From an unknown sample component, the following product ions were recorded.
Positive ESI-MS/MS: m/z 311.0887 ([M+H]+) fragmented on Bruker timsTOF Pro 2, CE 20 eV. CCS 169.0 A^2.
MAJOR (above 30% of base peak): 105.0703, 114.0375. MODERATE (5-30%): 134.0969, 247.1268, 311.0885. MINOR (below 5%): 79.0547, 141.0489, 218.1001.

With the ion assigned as [M+H]+, the free molecule has mass 311.0887 - 1.0073 = 310.0814.
We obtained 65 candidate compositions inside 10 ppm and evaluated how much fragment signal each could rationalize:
C12H12F2N6S +0.7 ppm, 90%
C14H18N2O2S2 +1.5 ppm, 100%
C11H16F2N2O4S +5.0 ppm, 98%
C11H17ClF2N4S -5.3 ppm, 92%
Best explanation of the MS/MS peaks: C14H18N2O2S2 (+1.5 ppm, RDBE 7).
Assign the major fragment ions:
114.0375 C5H8NS+, loss of C9H11NO2S
105.0703 C8H9+, loss of C6H10N2O2S2
Possible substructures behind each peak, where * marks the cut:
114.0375 *Cc1ncc(C)s1
105.0703 *Cc1ccccc1C
Identified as N-[2-(5-methyl-1,3-thiazol-2-yl)ethyl]-1-(2-methylphenyl)methanesulfonamide (C14H18N2O2S2); SMILES: Cc1cnc(CCNS(=O)(=O)Cc2ccccc2C)s1
